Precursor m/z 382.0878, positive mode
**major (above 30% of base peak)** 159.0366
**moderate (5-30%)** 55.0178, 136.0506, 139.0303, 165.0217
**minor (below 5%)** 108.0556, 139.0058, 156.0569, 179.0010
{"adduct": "[M+H]+", "candidate_formulas": "C16H14ClF2N5O2 (+0.3 ppm), C11H15Cl2F2N9 (+2.5 ppm), C15H19Cl2F2N3O2 (-4.5 ppm); 73 CHNOPSFCl formulas within 5 ppm", "formula": "C16H14ClF2N5O2", "precursor_ion": "C16H15ClF2N5O2+", "groups": "amide; benzene ring; pyrazole; aryl chloride", "smiles": "C(Cc1nc(-c2ccc(Cl)cc2)no1)NC(=O)c1cn(C)nc1C(F)F", "instrument": "Orbitrap ID-X", "collision_energy": "NCE 60%"}
